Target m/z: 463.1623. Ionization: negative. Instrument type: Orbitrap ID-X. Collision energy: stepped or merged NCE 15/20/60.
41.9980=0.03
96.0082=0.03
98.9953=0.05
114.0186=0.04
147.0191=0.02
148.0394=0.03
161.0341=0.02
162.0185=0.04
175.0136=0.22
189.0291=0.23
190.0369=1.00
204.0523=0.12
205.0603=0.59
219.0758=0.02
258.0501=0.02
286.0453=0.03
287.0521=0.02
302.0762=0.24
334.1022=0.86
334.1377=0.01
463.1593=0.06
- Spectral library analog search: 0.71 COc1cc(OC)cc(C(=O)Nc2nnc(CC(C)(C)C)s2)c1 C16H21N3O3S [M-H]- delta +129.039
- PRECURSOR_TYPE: [M-H]-
- Formula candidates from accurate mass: C24H24N4O6 (0.0 ppm), C17H30ClN6O5P (-1.7 ppm), C23H19F3N8 (+2.4 ppm), C16H28F4N4O5S (-4.5 ppm); 134 CHNOPSFCl formulas within 5 ppm
- Based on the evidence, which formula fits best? C24H24N4O6
- Fragment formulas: 41.9980 CNO-
- What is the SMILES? COC(=O)C(Cc1c[nH]c2ccccc12)NC(=O)Cn1cnc2cc(OC)c(OC)cc2c1=O
